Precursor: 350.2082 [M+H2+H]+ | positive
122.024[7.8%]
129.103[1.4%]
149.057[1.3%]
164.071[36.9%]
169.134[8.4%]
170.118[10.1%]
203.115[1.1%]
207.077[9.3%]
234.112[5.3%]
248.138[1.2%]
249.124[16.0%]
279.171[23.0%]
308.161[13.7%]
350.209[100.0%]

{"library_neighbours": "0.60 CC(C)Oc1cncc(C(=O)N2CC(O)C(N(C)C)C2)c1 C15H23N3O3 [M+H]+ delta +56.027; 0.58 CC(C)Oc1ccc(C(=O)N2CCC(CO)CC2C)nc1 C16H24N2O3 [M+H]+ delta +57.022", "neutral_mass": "347.1845", "formula": "C18H25N3O4", "fragments": "308.161 C15H22N3O4+, 249.124 C13H17N2O3+, 164.071 C9H10NO2+", "neutral_losses": "C3H6 (propene) to 308.161", "smiles": "CC(C)Oc1cncc(C(=O)NC2CCN(C3CCOCC3)C2=O)c1", "instrument": "Bruker timsTOF Pro 2", "collision_energy": "20 eV", "ccs": "191.1"}
